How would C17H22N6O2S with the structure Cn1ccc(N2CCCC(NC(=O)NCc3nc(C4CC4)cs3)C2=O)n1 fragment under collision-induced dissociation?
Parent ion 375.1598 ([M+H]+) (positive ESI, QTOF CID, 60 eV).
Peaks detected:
**S [above 30% of base peak]** 97.0114; 98.0192; 138.0384 [C7H8NS+]; 150.1035 [C8H12N3+]
**M [5-30%]** 94.0657; 98.0723 [C4H8N3+]; 110.0193 [C6H6S+]; 111.0269
